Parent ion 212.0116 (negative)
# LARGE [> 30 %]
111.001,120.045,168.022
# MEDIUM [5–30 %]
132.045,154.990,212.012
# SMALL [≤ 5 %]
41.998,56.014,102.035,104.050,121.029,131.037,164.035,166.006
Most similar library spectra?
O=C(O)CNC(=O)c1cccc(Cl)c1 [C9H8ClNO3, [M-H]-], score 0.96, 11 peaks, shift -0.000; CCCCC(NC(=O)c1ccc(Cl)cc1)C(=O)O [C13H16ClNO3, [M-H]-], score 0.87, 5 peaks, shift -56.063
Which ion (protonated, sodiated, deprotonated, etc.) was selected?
[M-H]-
What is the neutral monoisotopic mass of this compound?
213.0193
Give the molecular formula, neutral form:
C9H8ClNO3
Parent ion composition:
C9H7ClNO3-
What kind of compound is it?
Carboxylic acids and derivatives
Groups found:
carboxylic acid, amide, benzene ring, aryl chloride
Report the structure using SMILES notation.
O=C(O)CNC(=O)c1ccc(Cl)cc1
MS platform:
Orbitrap ID-X
Collision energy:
30% (normalized)
